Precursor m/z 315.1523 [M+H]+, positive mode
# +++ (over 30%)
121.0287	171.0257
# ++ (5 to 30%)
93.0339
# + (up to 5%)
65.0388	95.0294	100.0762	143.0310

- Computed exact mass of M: 314.1442
- What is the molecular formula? C15H20F2N2O3
- SMILES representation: O=C(NCCCN1CCOCC1)c1ccc(OC(F)F)cc1
- Instrument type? Bruker timsTOF Pro 2
- Collision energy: 60 eV
- CCS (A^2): 173.1
